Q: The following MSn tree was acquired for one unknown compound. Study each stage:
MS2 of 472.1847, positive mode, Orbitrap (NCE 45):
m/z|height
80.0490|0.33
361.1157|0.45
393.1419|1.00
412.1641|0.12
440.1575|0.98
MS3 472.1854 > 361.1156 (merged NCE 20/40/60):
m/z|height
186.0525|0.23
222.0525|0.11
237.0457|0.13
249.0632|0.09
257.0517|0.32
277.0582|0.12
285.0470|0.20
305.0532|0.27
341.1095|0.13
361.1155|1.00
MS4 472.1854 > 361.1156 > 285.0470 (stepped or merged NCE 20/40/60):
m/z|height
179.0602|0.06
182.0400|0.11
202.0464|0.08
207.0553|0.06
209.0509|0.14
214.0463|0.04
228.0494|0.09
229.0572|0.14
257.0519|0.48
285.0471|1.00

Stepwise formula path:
C25H25F3N3O3+ -(C6H9NO)-> C19H16F3N2O2+
Adduct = [M+H]+
Formula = C25H24F3N3O3
Class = Quinolines and derivatives / Phenylquinolines
Smiles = COC(=O)C1=C(N)N(c2cccc(C(F)(F)F)c2)C2=C(C(=O)CC(C)(C)C2)C1c1cccnc1
